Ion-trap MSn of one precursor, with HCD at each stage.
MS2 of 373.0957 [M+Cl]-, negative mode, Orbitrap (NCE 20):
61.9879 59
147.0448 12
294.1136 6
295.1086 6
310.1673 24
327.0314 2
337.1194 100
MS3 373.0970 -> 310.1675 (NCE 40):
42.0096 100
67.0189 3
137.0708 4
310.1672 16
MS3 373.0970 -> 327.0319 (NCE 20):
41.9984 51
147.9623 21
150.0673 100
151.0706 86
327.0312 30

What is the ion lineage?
C19H18ClN2O4- -(C2H8N)-> C17H10ClNO4-
Which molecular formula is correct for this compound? C19H18N2O4
Elucidated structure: CCC(=O)Nc1ccc(NC(=O)CC2OC(=O)c3ccccc32)cc1
